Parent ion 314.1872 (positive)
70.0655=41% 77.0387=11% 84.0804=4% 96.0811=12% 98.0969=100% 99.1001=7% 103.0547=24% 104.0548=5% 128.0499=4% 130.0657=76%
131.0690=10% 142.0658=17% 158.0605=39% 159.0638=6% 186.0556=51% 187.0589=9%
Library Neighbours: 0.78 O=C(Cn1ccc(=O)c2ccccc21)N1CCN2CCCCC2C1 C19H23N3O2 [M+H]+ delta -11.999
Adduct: [M+H]+
Neutral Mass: 313.1790
Formula: C18H23N3O2
Precursor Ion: C18H24N3O2+
Fragments: 186.0556 C11H8NO2+, 158.0605 C10H8NO+, 130.0657 C9H8N+, 98.0969 C6H12N+, 70.0655 C4H8N+
Smiles: Cc1cccc2c(O)c(C(=O)N(C)CC3CCCN3C)cnc12
Instrument: Bruker timsTOF Pro 2
Collision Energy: 60 eV
Ccs: 173.8
